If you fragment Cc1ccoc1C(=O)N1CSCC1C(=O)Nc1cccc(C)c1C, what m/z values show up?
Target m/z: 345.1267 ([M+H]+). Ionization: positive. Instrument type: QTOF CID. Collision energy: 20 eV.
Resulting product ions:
196.0431,100; 109.0287,40; 224.0379,35.
Collision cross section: 259.3
